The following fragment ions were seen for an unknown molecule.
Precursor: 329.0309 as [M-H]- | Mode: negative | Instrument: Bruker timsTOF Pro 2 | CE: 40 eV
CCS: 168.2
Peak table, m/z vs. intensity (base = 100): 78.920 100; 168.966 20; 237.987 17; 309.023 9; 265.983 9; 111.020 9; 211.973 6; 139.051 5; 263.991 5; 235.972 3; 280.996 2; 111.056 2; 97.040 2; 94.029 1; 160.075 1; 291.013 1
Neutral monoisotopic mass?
330.0379
What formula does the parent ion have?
C13H15BrFN2O2-
From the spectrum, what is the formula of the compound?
C13H16BrFN2O2
Candidate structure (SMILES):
Cc1cc(Br)ccc1C(=O)NC(C)C(=O)NCCF
Name:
2-[(4-bromo-2-methylphenyl)formamido]-N-(2-fluoroethyl)propanamide
